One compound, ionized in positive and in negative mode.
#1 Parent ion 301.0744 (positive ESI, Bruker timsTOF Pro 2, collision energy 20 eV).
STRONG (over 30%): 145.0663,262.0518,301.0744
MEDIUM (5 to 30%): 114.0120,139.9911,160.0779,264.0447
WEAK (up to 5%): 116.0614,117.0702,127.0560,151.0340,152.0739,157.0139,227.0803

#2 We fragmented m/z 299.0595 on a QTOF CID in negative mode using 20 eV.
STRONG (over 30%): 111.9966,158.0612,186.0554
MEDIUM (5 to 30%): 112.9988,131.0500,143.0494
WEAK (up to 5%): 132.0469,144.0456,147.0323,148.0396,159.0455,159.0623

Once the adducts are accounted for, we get 300.0671 from 301.0744 as [M+H]+; 300.0668 from 299.0595 as [M-H]-.
Question: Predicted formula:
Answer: C16H13ClN2O2
Question: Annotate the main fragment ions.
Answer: from the [M+H]+ precursor, 264.0447 C16H9ClN2+, 262.0518 C13H11ClN2O2+, 160.0779 C10H10NO+, 145.0663 C10H9O+, 139.9911 C6H3ClNO+
Question: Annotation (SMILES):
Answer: C#CCOc1cccc(CNC(=O)c2ccncc2Cl)c1
Question: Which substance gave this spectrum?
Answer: 3-chloro-N-{[3-(prop-2-yn-1-yloxy)phenyl]methyl}pyridine-4-carboxamide
